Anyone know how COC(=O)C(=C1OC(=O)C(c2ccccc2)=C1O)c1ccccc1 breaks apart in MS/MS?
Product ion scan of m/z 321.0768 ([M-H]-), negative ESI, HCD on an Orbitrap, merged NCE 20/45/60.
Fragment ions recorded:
93.0338 4
101.0389 11 C8H5-
117.0339 32 C8H5O-
189.0700 5 C15H9-
190.0778 27 C15H10-
219.0803 4 C16H11O-
221.0593 2
234.0675 25 C16H10O2-
249.0911 46 C17H13O2-
262.0627 13 C17H10O3-
277.0864 4 C18H13O3-
321.0768 100 C19H13O5-
